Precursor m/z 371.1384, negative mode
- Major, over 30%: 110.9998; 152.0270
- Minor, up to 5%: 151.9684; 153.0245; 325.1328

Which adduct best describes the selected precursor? [M+HCOO]-
Which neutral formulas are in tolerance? C16H23ClN2O3 (+1.5 ppm), C14H19F5N2O (-4.8 ppm), C10H18N10OS (+5.0 ppm); 44 CHNOPSFCl formulas within 10 ppm
Predicted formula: C16H23ClN2O3
Major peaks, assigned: 153.0245 C7H6ClN2-; 152.0270 C8H7ClN-; 110.9998 C6H4Cl-
What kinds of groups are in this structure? methoxy; urea; benzene ring; aryl chloride
In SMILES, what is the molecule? COCC(NC(=O)NCC1CCOCC1)c1ccc(Cl)cc1
MS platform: Bruker timsTOF Pro 2
CE: 40 eV
CCS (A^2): 192.8
